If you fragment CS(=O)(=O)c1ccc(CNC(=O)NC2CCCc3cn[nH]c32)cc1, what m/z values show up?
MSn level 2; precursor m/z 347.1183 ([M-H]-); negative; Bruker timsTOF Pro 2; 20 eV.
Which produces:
# major (>30%)
227.049 / 347.119 / 136.088
# moderate (5-30%)
119.061 / 210.023
Collision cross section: 181.2
